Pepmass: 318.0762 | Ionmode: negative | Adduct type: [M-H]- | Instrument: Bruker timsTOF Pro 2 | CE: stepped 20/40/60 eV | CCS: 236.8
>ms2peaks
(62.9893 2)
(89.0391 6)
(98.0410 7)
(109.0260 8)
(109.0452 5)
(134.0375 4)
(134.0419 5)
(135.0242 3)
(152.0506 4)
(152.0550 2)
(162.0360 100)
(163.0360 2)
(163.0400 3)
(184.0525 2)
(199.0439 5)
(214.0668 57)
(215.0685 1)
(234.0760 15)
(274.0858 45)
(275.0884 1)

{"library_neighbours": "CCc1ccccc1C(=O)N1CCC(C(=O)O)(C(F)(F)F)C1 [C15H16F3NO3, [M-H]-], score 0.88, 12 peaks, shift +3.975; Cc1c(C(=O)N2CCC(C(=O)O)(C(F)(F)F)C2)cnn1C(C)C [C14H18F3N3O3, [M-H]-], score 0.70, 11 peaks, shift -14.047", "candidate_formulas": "C9H19F2N3O3S2 (-0.4 ppm), C14H13F4NO3 (+1.0 ppm), C9H16F3N3O4S (+6.6 ppm), C8H16ClF2N5O4 (-7.6 ppm); 64 CHNOPSFCl formulas within 10 ppm", "formula": "C14H13F4NO3", "smiles": "Cc1c(F)cccc1C(=O)N1CCC(C(=O)O)(C(F)(F)F)C1"}
